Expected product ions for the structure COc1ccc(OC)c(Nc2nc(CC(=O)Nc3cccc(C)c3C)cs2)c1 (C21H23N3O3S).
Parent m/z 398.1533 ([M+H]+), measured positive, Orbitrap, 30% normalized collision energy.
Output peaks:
DOMINANT [30-100%]: 249.069 [C12H13N2O2S+]
INTERMEDIATE [5-30%]: 148.076 [C9H10NO+],277.064 [C13H13N2O3S+],398.153 [C21H24N3O3S+]
MINOR [0-5%]: 251.085 [C12H15N2O2S+],380.143 [C21H22N3O2S+]
